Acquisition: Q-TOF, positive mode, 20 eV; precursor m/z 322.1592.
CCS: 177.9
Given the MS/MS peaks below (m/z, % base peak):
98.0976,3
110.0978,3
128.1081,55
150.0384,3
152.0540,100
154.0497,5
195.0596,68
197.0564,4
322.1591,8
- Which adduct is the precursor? [M+H]+
- Which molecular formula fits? C16H23N3O2S
- Which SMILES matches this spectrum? C1CN(C(=O)NC(c2ncc(C)s2)C2CC2)CCC12CCO2
